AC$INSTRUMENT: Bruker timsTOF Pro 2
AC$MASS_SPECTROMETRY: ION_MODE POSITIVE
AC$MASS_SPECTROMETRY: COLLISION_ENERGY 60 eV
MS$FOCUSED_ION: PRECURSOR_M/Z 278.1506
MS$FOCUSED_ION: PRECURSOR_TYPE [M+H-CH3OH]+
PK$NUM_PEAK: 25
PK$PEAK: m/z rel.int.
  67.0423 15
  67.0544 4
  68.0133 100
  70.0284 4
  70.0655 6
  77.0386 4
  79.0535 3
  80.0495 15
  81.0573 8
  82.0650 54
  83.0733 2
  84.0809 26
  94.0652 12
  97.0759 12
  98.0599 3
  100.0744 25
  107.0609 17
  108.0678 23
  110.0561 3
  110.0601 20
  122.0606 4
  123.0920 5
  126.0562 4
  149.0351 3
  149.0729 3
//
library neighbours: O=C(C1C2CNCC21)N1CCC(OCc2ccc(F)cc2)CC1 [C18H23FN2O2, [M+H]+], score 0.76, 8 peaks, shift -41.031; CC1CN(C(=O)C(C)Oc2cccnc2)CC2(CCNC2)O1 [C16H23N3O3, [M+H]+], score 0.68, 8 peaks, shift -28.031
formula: C15H23N3O4
fragments: 110.0601 C6H8NO+; 107.0609 C6H7N2+; 100.0744 C5H10NO+; 84.0809 C5H10N+; 82.0650 C5H8N+; 80.0495 C5H6N+; 68.0133 C3H2NO+; 67.0423 C4H5N+
diagnostic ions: 70.0655 = pyrrolinium (proline/pyrrolidine immonium)
groups: amide, methoxy, pyrrolidine
smiles: CNC(=O)C1(COC)CCCN1C(=O)c1cc(C(C)C)no1
name: 2-(methoxymethyl)-N-methyl-1-[3-(propan-2-yl)-1,2-oxazole-5-carbonyl]pyrrolidine-2-carboxamide
